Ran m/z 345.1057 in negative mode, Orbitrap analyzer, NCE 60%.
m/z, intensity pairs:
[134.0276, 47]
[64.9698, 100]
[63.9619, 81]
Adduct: [M-H]-
Formula: C13H22N4O3S2
Fragments: 134.0276 C4H8NO2S-, 64.9698 HO2S-, 63.9619 O2S-
Smiles: n1nc(NCC(C)(O)CSC)ccc1S(=O)(=O)NCC1CC1
